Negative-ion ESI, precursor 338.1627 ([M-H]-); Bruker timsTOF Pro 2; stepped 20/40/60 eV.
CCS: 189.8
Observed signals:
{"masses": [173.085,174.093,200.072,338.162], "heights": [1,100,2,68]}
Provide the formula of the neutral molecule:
C18H21N5O2
Which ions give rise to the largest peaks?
174.093 C11H12NO-
Deduced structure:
CN(C)c1ncncc1NC(=O)Cc1ccc(NC(=O)C2CC2)cc1
